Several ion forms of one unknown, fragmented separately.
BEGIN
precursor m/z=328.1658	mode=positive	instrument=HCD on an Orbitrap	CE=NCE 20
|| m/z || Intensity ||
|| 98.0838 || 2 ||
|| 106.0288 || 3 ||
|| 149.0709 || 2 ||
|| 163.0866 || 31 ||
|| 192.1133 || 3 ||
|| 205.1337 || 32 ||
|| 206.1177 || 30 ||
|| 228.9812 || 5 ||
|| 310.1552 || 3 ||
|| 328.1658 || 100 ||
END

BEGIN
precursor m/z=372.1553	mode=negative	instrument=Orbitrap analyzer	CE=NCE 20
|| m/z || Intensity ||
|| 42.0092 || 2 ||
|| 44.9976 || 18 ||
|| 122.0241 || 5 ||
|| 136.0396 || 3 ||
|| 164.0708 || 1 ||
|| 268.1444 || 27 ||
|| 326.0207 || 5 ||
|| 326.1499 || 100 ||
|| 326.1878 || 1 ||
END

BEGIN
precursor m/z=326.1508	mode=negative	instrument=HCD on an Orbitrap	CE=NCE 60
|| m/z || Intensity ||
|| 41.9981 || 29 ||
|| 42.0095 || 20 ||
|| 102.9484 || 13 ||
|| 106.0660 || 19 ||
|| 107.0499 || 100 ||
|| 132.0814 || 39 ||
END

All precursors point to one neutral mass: 327.1585 from 328.1658 as [M+H]+; 327.1571 from 372.1553 as [M+HCOO]-; 327.1581 from 326.1508 as [M-H]-.
Formula	C18H21N3O3
Fragments	from the [M+HCOO]- precursor, 326.1499 C18H20N3O3-; 268.1444 C16H18N3O-; 122.0241 C6H4NO2-
Smiles	Cc1ccc(OCC(=O)NCCCNC(=O)c2cccnc2)cc1
